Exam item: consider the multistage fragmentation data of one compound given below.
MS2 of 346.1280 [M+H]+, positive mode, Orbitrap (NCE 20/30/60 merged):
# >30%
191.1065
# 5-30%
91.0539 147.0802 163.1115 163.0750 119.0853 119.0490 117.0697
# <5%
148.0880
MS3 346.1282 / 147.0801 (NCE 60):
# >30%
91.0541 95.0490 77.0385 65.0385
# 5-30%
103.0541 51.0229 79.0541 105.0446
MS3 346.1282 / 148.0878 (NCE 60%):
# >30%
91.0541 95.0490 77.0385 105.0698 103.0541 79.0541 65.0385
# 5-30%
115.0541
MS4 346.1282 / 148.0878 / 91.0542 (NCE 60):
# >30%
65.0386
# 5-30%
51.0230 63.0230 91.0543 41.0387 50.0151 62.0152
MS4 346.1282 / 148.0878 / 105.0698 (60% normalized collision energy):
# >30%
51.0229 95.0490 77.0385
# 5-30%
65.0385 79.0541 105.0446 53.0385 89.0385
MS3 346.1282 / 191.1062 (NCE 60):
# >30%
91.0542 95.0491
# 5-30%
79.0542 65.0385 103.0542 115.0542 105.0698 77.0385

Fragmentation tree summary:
C18H20NO6+, minus C8H9NO5 gives C10H11O+
C18H20NO6+, minus C8H8NO5 gives C10H12O+, minus C3H5O gives C7H7+
C18H20NO6+, minus C8H8NO5 gives C10H12O+, minus C2H3O gives C8H9+
C18H20NO6+, minus C6H5NO4 gives C12H15O2+
{"formula": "C18H19NO6", "smiles": "C(C)Oc1cc2c(cc1CNC(=O)c1ccc(C(=O)O)o1)OC(C)C2"}
